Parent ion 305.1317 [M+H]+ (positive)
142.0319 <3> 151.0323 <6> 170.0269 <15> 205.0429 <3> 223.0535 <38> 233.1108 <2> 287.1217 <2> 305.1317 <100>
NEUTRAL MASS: 304.1245
FORMULA: C16H20N2O2S
SMILES: O=C(O)CCSc1nc2ccccc2n1C1CCCCC1
INSTRUMENT: Orbitrap ID-X
COLLISION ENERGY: 20% (normalized)
